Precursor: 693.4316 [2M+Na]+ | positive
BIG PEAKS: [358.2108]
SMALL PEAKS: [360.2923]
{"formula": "C18H29N3O3", "fragments": "358.2108 C18H29N3NaO3+", "instrument": "Bruker timsTOF Pro 2", "collision_energy": "40 eV", "ccs": "260.0"}
